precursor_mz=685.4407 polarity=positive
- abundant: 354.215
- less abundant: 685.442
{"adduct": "[2M+Na]+", "formula": "C19H29N3O2", "precursor_ion": "C38H58N6NaO4+", "instrument": "Bruker timsTOF Pro 2", "collision_energy": "20 eV", "ccs": "269.0"}
